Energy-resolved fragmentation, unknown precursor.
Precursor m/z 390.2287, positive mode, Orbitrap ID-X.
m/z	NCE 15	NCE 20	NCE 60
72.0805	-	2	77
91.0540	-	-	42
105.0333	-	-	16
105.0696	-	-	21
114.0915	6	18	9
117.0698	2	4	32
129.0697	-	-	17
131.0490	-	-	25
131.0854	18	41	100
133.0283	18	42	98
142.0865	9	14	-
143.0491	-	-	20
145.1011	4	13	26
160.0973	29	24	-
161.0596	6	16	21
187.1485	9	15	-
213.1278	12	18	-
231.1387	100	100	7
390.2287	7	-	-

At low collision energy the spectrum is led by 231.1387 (C15H19O2+); at high energy, 131.0854 (C10H11+) takes over.
Q: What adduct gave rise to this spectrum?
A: [M+H-H2O]+
Q: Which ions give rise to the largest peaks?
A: 231.1387 C15H19O2+, 213.1278 C15H17O+, 187.1485 C14H19+, 161.0596 C10H9O2+, 160.0973 C7H14NO3+, 145.1011 C11H13+, 143.0491 C10H7O+, 142.0865 C7H12NO2+
Q: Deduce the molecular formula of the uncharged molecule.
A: C22H33NO6
Q: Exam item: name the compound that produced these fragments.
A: Berkedrimane B
Q: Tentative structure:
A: CC(=O)NC(C(=O)OC1CCC(C)(C)C2CC=C3C(=O)OCC3(O)C12C)C(C)C
Q: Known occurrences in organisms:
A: Penicillium solitum
